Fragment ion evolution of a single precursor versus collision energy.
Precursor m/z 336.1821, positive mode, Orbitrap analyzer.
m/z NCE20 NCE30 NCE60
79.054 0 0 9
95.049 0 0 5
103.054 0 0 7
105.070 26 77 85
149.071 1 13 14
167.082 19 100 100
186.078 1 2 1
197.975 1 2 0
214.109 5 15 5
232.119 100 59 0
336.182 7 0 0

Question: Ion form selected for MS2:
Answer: [M+H]+
Question: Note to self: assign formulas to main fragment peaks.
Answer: 232.119 C11H14N5O+, 214.109 C11H12N5+, 149.071 C8H9N2O+, 105.070 C8H9+
Question: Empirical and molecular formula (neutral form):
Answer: C19H21N5O
Question: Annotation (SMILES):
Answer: CC(c1ccccc1)n1ccc(NC(=O)c2n[nH]c3c2CCCC3)n1
